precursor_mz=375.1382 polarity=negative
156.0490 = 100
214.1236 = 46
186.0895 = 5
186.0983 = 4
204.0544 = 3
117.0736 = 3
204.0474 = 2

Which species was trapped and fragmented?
[M+HCOO]-
What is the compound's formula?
C18H22N2O2S
What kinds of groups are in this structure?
amide; thioether; benzene ring
Output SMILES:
O=C(NCC1CC1)C1CSCN1C(=O)C1CC1c1ccccc1
MS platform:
Bruker timsTOF Pro 2
Energy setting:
40 eV
Collision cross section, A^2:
185.6
